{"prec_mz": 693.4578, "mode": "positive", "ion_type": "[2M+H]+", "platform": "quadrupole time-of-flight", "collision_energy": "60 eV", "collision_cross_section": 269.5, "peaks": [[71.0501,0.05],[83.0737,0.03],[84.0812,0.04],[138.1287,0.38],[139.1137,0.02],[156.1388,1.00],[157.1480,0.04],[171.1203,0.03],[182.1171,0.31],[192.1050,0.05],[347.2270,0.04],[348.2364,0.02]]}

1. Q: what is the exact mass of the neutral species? 346.2256
2. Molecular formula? C20H30N2O3
3. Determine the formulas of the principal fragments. 192.1050 C11H14NO2+, 156.1388 C9H18NO+, 138.1287 C9H16N+, 84.0812 C5H10N+, 71.0501 C4H7O+
4. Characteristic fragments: 84.0812 = tetrahydropyridinium (piperidine type)
5. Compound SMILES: CCOc1ccccc1CCNC(=O)N1CCC(C2CCCO2)CC1
6. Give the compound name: N-[2-(2-ethoxyphenyl)ethyl]-4-(oxolan-2-yl)piperidine-1-carboxamide
